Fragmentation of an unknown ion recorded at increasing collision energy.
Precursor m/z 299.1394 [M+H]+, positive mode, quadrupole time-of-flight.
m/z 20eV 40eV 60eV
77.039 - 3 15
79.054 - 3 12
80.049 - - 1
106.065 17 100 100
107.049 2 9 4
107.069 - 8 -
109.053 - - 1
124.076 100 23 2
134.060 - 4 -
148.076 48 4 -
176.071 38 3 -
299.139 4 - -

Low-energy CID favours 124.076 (C7H10NO+), whereas high-energy CID favours 106.065 (C7H8N+).
Fragments	176.071 C10H10NO2+; 148.076 C9H10NO+; 124.076 C7H10NO+; 106.065 C7H8N+; 79.054 C6H7+; 77.039 C6H5+
Formula	C17H18N2O3
Smiles	CC(=O)Nc1ccc(CC(=O)Nc2ccc(C)cc2O)cc1
